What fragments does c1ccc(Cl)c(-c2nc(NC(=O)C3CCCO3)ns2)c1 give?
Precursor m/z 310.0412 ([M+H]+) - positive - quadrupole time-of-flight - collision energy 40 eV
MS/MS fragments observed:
    71.0490,71
    75.0012,14
    138.0110,11
    142.9719,9
    154.9717,9
    169.9831,18
    194.9784,3
    212.0047,100
    221.9891,4
    237.9835,4
    292.0304,4
